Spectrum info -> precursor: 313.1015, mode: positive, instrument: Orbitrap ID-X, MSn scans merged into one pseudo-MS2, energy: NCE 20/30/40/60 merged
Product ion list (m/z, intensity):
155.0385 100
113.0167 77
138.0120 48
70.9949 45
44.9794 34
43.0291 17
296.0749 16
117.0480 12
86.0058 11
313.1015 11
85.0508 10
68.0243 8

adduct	[M+H]+
formula	C10H16N8S2
class	Azoles / Thiazoles
groups	nitrile, guanidine, thioether, thiazole
name	Tiotidine
smiles	CN=C(NC#N)NCCSCc1csc(N=C(N)N)n1
